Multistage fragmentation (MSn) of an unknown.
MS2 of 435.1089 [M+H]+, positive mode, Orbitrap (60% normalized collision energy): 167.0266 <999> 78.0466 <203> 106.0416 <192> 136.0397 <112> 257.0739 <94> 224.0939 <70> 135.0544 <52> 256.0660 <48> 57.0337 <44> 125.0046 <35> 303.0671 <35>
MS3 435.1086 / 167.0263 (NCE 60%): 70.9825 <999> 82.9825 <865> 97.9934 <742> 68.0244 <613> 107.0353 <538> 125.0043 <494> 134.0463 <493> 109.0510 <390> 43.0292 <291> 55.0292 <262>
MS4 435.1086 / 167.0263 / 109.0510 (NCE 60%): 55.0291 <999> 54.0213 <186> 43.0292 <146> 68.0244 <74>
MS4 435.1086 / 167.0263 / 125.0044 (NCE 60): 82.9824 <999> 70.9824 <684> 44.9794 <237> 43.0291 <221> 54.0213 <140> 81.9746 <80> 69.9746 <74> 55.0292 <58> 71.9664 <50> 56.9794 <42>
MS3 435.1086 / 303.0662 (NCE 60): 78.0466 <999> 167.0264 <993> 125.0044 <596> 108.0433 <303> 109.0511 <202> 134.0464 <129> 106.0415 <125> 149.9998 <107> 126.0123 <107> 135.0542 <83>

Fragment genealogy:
C17H19N6O6S+, minus C5H8O4 gives C12H11N6O2S+
FORMULA	C17H18N6O6S
NAME	NBTGR
SMILES	Nc1nc(SCc2ccc([N+](=O)[O-])cc2)c2ncn(C3OC(CO)C(O)C3O)c2n1
